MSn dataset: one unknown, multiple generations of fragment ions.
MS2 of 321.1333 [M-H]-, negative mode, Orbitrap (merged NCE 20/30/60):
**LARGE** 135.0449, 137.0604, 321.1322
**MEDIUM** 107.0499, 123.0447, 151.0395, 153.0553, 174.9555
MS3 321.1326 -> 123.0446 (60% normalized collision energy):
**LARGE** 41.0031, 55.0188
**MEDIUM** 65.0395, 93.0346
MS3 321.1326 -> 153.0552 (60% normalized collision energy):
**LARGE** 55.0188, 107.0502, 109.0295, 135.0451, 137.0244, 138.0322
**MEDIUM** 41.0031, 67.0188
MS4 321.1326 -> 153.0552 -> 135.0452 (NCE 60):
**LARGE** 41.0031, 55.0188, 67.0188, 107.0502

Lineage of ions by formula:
C17H21O6- -(C10H14O4)-> C7H7O2-
C17H21O6- -(C9H12O3)-> C8H9O3- -(H2O)-> C8H7O2-
Question: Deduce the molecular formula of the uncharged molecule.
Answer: C17H22O6
Question: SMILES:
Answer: COC1(C)C(O)C(=O)C(C)=C(Oc2cc(C)cc(O)c2C)C1O
